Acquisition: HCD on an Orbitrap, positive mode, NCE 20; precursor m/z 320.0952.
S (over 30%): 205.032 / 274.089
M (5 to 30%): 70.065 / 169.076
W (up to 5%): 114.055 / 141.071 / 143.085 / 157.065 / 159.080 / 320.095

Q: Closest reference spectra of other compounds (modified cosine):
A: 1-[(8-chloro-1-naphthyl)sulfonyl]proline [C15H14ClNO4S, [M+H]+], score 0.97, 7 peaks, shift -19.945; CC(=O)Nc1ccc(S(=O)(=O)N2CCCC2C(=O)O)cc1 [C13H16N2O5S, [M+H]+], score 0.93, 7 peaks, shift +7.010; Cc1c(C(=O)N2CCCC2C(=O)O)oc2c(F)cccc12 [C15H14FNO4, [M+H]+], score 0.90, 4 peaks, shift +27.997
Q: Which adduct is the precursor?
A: [M+H]+
Q: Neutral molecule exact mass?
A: 319.0878
Q: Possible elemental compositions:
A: C16H17NO4S (+0.3 ppm), C14H11F2N5O2 (-0.5 ppm), C11H12F3N5O3 (-4.1 ppm); 31 CHNOPSFCl formulas within 5 ppm
Q: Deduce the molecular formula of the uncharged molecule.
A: C16H17NO4S
Q: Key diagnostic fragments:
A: 70.065 = pyrrolinium (proline/pyrrolidine immonium)
Q: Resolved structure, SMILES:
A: Cc1ccc(S(=O)(=O)N2CCCC2C(=O)O)c2ccccc12
Q: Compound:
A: 1-[(4-methyl-1-naphthyl)sulfonyl]proline
